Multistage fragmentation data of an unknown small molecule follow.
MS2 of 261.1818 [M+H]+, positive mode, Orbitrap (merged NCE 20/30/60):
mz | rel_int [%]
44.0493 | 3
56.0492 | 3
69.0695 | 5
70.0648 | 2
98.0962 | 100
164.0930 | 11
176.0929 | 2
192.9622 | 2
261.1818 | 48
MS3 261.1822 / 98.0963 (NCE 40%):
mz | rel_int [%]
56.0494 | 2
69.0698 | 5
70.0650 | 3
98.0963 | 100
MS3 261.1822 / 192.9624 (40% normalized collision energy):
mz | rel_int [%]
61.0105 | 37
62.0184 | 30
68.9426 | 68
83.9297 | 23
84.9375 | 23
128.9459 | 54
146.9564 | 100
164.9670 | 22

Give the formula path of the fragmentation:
C13H21N6+, minus C7H9N5 gives C6H12N+
Q: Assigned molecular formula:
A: C13H20N6
Q: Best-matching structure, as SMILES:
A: CN(CC1CCNCC1)c1ncnc2c1cnn2C
